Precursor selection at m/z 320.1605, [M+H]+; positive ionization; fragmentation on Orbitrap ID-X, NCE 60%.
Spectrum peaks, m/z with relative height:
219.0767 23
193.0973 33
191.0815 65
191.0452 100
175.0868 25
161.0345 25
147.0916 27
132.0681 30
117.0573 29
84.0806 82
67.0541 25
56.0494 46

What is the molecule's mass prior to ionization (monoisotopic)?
319.1532
What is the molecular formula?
C16H21N3O4
Ring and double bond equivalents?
8
What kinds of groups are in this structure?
ester; alcohol; methoxy; urea; pyridine; piperidine
Proposed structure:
COC(=O)c1cnc2c(c1)CCCN2C(=O)N1CCCC(O)C1
